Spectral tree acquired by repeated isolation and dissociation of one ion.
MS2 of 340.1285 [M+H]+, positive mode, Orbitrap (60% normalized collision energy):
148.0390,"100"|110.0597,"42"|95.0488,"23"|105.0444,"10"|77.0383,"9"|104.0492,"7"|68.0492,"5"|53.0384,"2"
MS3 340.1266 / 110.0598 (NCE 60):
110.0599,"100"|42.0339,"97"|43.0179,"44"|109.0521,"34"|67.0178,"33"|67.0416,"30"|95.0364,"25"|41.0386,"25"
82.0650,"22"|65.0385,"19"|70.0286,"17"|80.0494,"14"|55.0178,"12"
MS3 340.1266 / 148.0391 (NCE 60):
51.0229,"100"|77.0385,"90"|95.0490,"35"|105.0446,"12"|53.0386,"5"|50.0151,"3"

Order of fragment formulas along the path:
C18H18N3O4+, minus C12H10N2O3 gives C6H8NO+
C18H18N3O4+, minus C10H12N2O2 gives C8H6NO2+
1. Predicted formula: C18H17N3O4
2. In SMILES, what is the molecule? Cc1cc(OC2CN(C(=O)Cn3c(=O)oc4ccccc43)C2)ccn1
